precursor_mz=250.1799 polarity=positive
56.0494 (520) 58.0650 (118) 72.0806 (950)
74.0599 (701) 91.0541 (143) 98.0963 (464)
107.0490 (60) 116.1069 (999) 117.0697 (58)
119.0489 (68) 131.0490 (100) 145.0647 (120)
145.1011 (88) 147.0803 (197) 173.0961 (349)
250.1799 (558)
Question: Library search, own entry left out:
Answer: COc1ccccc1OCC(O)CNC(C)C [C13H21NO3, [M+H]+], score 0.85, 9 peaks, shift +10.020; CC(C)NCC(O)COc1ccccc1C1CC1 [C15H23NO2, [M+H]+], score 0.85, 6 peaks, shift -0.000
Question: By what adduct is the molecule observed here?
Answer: [M+H]+
Question: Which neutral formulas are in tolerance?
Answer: C15H23NO2 (-1.0 ppm), C10H24ClN5 (+2.4 ppm), C8H23N7S (-3.8 ppm)
Question: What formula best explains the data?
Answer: C15H23NO2
Question: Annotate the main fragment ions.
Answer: 116.1069 C6H14NO+; 74.0599 C3H8NO+; 72.0806 C4H10N+
Question: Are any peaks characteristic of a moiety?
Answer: 91.0541 = benzyl/tropylium
Question: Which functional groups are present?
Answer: alcohol; secondary amine; benzene ring
Question: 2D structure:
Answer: C=CCc1ccccc1OCC(O)CNC(C)C
Question: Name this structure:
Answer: Alprenolol
Question: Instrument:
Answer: Orbitrap ID-X
Question: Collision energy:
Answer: NCE 30%
